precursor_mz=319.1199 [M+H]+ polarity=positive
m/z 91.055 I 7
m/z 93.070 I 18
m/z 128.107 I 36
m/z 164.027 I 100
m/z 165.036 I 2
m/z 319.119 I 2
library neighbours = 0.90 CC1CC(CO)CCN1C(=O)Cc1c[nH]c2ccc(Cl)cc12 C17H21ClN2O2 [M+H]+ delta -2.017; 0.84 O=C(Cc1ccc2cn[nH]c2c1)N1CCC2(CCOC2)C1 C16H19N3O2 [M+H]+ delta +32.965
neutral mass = 318.1135
candidate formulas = C13H17F3N4S (+0.1 ppm), C12H19ClF4N2O (+1.3 ppm), C17H19ClN2O2 (-2.8 ppm), C10H24ClFN4S2 (+3.5 ppm), C15H20F2O3S (+7.9 ppm); 60 CHNOPSFCl formulas within 10 ppm
formula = C17H19ClN2O2
groups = amide; alcohol; benzene ring; indole; piperidine; pyrrolidine; aryl chloride
smiles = O=C(Cc1c[nH]c2ccc(Cl)cc12)N1C2CCC1CC(O)C2
name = 2-(5-chloro-1H-indol-3-yl)-1-{3-hydroxy-8-azabicyclo[3.2.1]octan-8-yl}ethan-1-one
instrument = Bruker timsTOF Pro 2
collision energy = 40 eV
ccs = 176.0
